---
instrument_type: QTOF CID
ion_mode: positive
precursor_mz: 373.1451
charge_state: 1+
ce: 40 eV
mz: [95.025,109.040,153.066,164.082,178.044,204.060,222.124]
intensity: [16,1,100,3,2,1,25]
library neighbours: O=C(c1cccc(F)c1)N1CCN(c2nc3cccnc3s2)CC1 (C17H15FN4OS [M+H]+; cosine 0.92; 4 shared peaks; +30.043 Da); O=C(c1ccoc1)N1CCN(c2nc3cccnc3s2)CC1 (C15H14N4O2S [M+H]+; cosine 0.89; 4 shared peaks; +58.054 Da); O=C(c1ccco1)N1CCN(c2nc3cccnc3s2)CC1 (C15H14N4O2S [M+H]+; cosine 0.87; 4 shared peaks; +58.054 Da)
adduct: [M+H]+
neutral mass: 372.1368
formula: C17H20N6O2S
precursor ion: C17H21N6O2S+
fragments: 222.124 C11H16N3O2+; 153.066 C7H9N2O2+; 95.025 C4H3N2O+
groups: amide; methoxy; piperazine; thiophene; pyrazole; pyrimidine
smiles: N1(C(=O)c2cnn(CCOC)c2)CCN(c2ncnc3sccc23)CC1
